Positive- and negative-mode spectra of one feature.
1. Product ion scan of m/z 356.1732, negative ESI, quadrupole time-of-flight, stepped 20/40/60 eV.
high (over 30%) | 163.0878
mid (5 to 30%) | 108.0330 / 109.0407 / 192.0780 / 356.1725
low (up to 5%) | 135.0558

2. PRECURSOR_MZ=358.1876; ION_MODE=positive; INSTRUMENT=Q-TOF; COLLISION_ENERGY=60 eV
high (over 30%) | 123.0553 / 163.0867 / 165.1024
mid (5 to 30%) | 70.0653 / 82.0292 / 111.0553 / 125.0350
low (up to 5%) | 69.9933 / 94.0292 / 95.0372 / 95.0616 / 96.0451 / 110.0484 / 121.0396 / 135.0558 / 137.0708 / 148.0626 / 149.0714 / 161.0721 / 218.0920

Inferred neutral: 357.1805 from 356.1732 as [M-H]-; 357.1803 from 358.1876 as [M+H]+
{"formula": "C18H23N5O3", "fragments": "from the [M-H]- precursor, 192.0780 C9H10N3O2-, 163.0878 C9H11N2O-, 109.0407 C5H5N2O-", "smiles": "Cc1cc(NC(=O)N2CCC(Oc3cccnc3N3CCCC3)C2)no1"}
